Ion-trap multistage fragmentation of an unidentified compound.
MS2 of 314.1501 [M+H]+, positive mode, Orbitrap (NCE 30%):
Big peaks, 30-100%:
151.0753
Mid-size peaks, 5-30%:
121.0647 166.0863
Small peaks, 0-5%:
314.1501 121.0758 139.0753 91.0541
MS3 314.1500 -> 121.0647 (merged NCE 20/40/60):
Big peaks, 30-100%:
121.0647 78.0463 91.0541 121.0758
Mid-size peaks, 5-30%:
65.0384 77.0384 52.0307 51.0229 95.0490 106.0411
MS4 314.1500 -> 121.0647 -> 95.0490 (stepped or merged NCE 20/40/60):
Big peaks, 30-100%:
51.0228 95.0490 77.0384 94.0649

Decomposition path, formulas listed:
C17H20N3O3+ -(C9H11N3O2)-> C8H9O+ -(C2H2)-> C6H7O+
{"formula": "C17H19N3O3", "smiles": "c1cc(OC)cc(OC)c1CNC(=O)c1cc(C2CC2)ncn1"}
